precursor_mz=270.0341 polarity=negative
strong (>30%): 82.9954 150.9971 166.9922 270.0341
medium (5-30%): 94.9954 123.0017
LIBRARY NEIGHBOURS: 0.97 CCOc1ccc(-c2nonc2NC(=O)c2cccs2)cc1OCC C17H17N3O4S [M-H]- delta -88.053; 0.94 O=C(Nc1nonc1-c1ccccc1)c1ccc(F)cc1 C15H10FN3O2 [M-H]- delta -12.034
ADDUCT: [M-H]-
NEUTRAL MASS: 271.0415
CANDIDATE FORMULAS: C13H9N3O2S (-0.6 ppm), C8H12F3N3S2 (-4.0 ppm), C10H10ClF4NO (+9.9 ppm); 33 CHNOPSFCl formulas within 10 ppm
FORMULA: C13H9N3O2S
SMILES: O=C(Nc1nonc1-c1ccccc1)c1cccs1
INSTRUMENT: Bruker timsTOF Pro 2
COLLISION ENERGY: stepped 20/40/60 eV
CCS: 168.1
